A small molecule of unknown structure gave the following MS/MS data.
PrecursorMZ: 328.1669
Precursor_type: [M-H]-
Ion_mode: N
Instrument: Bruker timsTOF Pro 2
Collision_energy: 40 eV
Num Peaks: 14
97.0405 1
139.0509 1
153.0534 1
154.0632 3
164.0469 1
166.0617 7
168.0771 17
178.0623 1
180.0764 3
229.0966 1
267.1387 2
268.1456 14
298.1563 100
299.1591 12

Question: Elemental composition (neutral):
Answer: C18H23N3O3
Question: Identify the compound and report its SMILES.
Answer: COCc1nc(O)cc(N2CCC(CO)(c3ccccc3)CC2)n1
